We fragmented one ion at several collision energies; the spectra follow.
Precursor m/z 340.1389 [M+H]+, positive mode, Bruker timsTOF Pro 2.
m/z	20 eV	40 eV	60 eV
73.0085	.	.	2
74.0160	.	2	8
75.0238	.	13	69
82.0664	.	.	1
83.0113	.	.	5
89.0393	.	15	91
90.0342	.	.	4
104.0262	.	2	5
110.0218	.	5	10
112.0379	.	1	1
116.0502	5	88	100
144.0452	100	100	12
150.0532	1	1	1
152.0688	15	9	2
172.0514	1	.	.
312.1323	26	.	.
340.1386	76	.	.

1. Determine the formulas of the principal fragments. 152.0688 C6H9F3N+, 144.0452 C9H6NO+
2. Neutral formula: C15H16F3N5O
3. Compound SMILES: O=C(NC1CCN(CC(F)(F)F)C1)c1cccc(-n2ccnn2)c1
